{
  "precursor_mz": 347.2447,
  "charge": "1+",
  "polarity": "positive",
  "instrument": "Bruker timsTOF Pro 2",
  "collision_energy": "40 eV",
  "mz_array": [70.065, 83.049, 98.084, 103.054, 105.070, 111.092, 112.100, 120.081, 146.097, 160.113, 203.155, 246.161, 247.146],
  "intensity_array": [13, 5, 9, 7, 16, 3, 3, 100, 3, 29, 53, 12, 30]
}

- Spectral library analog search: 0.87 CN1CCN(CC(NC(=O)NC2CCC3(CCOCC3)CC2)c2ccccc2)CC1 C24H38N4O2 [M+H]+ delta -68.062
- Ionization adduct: [M+H]+
- Neutral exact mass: 346.2369
- Candidate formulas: C19H30N4O2 (+1.6 ppm), C9H28F2N10O2 (+2.7 ppm), C18H35ClN2O2 (-3.7 ppm), C18H34O6 (+5.4 ppm), C16H34N4O2S (-8.2 ppm); 17 CHNOPSFCl formulas within 10 ppm
- Formula: C19H30N4O2
- Fragment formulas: 247.146 C14H19N2O2+, 203.155 C13H19N2+, 160.113 C11H14N+, 120.081 C8H10N+, 105.070 C8H9+
- functional_groups: tertiary amine, urea, benzene ring, piperazine
- What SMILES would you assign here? CN1CCN(CC(NC(=O)NCC2CCOC2)c2ccccc2)CC1
- Name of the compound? 1-[2-(4-methylpiperazin-1-yl)-1-phenylethyl]-3-[(oxolan-3-yl)methyl]urea
